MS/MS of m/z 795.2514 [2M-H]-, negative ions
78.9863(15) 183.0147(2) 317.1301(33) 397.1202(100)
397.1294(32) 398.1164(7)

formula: C21H22N2O4S
fragments: 317.1301 C20H17N2O2-; 78.9863 CH3O2S-
smiles: C(Cc1c(-c2ccccc2)[nH]c2ccccc12)C(=O)NC1CS(=O)(=O)CC1O
instrument: Bruker timsTOF Pro 2
collision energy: stepped 20/40/60 eV
ccs: 255.8
